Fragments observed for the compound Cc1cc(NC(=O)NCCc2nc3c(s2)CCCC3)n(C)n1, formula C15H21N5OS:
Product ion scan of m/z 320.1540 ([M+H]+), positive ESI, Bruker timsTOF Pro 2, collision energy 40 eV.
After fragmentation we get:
strong (>30%): 138.067 154.069 166.070
medium (5-30%): 183.096 209.075
weak (<5%): 110.072 112.088 153.062
